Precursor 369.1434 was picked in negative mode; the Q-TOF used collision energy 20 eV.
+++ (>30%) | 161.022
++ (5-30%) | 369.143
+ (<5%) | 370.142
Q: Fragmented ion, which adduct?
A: [M-H]-
Q: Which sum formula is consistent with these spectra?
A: C18H21F3N2O3
Q: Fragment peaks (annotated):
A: 161.022 C7H4F3O-
Q: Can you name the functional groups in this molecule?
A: amide; benzene ring; piperidine; trifluoromethyl
Q: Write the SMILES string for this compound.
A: O=C(COc1ccccc1C(F)(F)F)NC1CCN(C(=O)C2CC2)CC1
Q: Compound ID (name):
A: N-(1-cyclopropanecarbonylpiperidin-4-yl)-2-[2-(trifluoromethyl)phenoxy]acetamide
